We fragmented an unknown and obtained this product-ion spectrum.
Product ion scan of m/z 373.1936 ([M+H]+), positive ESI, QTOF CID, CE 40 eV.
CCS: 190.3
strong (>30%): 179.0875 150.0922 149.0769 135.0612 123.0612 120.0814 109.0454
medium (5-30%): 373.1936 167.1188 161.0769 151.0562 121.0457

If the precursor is [M+H]+, then M = 373.1936 - 1.0073 = 372.1863 Da.
10 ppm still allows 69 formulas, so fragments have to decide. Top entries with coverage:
C18H26F2N2O4 +0.7 ppm, 100%
C14H25FN8OS +1.9 ppm, 100%
C21H25FN2O3 +3.8 ppm, 100%
C18H29FN2O3S -5.3 ppm, 100%
Coverage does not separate C21H25FN2O3 from C18H26F2N2O4; the formula is C21H25FN2O3 (+3.8 ppm, RDBE 10).
Fragment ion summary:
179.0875 C11H12FO+, loss of C10H14N2O2
149.0769 C10H10F+, loss of C11H16N2O3
135.0612 C9H8F+, loss of C12H18N2O3
123.0612 C8H8F+, loss of C13H18N2O3
109.0454 C7H6F+, loss of C14H20N2O3; fluorobenzyl
Assign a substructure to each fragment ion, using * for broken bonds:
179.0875 *C1(c2ccc(F)cc2)CCOCC1
Annotation: Fc1ccc(C2(C(=O)NCc3ncc(C)c(OC)c3C)CCOCC2)cc1, C21H25FN2O3
